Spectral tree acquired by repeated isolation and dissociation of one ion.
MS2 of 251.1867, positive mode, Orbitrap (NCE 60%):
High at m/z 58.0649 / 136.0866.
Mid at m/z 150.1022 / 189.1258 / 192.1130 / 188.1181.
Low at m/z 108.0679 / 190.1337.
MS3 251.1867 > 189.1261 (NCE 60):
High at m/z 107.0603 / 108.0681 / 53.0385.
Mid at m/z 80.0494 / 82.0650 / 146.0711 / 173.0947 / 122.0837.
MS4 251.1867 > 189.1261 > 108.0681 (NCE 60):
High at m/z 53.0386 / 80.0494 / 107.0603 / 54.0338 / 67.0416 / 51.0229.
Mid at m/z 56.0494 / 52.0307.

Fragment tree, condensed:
C13H23N4O+ -(C2H8NO)-> C11H15N3+ -(C5H7N)-> C6H8N2+
Which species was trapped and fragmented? [M+H]+
Assigned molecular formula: C13H22N4O
Please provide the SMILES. n1cnc(CC)cc1N1CCC(O)(CN(C)C)C1
